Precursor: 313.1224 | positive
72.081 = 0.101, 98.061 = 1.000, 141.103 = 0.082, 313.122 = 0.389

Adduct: [M+H]+
Candidate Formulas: C14H20N2O4S (+2.4 ppm), C9H18ClF5N4 (+3.6 ppm), C11H19ClF2N4O2 (-4.3 ppm); 49 CHNOPSFCl formulas within 10 ppm
Formula: C14H20N2O4S
Fragments: 141.103 C7H13N2O+; 98.061 C5H8NO+; 72.081 C4H10N+
Name: N-[2-(4-methanesulfonylphenoxy)ethyl]pyrrolidine-1-carboxamide
Smiles: CS(=O)(=O)c1ccc(OCCNC(=O)N2CCCC2)cc1
Instrument: Bruker timsTOF Pro 2
Collision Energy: 20 eV
Ccs: 178.5
